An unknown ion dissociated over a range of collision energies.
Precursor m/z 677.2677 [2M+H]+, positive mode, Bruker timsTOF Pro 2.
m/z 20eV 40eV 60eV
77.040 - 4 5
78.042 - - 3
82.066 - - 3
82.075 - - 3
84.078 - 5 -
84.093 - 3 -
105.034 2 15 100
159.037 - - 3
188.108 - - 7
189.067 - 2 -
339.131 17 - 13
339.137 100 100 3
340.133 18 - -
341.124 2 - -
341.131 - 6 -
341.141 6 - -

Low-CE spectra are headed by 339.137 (C16H23N2O4S+); high-CE spectra are headed by 105.034 (C7H5O+).
formula	C16H22N2O4S
smiles	CCS(=O)(=O)CC(=O)NC1CCN(C(=O)c2ccccc2)CC1
